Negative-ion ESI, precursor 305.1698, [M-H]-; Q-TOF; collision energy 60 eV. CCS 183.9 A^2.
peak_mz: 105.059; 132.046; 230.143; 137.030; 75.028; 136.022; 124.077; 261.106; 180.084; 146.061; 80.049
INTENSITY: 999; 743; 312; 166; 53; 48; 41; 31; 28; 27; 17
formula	C17H26N2OS
smiles	CC(C)SCc1cccc(NC(=O)CC2CCNCC2)c1
